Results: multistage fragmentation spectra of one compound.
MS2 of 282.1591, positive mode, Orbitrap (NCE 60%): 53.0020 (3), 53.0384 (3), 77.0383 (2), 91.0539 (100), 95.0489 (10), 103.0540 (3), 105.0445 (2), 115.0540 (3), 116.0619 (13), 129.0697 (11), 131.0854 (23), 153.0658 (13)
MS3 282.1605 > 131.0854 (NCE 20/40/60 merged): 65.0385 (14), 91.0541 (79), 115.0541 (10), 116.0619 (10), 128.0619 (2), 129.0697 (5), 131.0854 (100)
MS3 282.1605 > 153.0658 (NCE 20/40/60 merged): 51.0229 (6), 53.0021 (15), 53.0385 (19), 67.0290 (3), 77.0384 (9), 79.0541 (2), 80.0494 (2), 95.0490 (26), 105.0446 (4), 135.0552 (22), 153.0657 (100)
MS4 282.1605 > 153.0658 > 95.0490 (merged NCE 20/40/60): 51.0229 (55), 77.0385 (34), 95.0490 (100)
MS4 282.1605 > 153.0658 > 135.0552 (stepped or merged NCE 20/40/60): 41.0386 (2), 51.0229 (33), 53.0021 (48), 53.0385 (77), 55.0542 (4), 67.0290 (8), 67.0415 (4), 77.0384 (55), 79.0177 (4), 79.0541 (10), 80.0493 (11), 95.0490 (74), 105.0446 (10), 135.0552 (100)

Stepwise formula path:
C17H20N3O+ -(C7H9N3O)-> C10H11+
Question: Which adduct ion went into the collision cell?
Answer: [M+H]+
Question: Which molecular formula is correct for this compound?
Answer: C17H19N3O
Question: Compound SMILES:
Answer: O=C(NC(c1ccccc1)C1CC1)c1cc(C2CC2)[nH]n1
